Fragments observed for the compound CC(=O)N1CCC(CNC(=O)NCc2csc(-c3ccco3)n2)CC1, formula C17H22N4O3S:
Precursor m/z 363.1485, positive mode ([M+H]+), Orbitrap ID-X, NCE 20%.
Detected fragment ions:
363.148/3
207.022/11
181.043/100
164.016/24
157.133/7
